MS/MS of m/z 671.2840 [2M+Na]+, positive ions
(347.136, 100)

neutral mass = 324.1474
formula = C19H20N2O3
instrument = Bruker timsTOF Pro 2
collision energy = 60 eV
ccs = 269.0
